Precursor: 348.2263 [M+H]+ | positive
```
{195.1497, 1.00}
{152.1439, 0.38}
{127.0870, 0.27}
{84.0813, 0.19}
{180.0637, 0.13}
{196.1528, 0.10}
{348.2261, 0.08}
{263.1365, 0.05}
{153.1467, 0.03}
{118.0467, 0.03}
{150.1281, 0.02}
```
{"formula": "C17H28F3N3O", "fragments": "263.1365 C12H18F3N2O+; 195.1497 C11H19N2O+; 180.0637 C7H9F3NO+; 152.1439 C10H18N+; 127.0870 C6H11N2O+; 84.0813 C5H10N+", "smiles": "C1CCCC1N1CCC(NC(=O)N2CCC(C(F)(F)F)CC2)CC1", "instrument": "Bruker timsTOF Pro 2", "collision_energy": "40 eV", "ccs": "182.2"}
